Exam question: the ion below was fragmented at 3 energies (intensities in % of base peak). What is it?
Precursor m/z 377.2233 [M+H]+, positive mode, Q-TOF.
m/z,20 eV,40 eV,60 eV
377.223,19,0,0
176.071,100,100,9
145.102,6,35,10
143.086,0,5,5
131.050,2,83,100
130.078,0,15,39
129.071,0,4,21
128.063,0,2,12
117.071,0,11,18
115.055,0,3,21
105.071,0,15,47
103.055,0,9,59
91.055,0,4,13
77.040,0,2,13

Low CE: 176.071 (C10H10NO2+) most intense. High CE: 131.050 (C9H7O+) most intense.
1. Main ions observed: 176.071 C10H10NO2+, 145.102 C11H13+, 131.050 C9H7O+, 130.078 C10H10+, 129.071 C10H9+, 128.063 C10H8+, 117.071 C9H9+, 115.055 C9H7+
2. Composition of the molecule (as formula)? C24H28N2O2
3. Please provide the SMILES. Cc1ccccc1C1CC(N(C(=O)c2ccc(CCC(N)=O)cc2)C2CC2)C1
